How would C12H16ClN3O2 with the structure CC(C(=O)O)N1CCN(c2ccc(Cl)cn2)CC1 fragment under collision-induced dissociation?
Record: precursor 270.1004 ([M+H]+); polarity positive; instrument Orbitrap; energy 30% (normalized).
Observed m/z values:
70.0650/45[C4H8N+] 116.0705/85[C5H10NO2+] 155.0368/999[C7H8ClN2+] 181.0527/129[C9H10ClN2+] 224.0949/133[C11H15ClN3+] 270.1001/77[C12H17ClN3O2+]
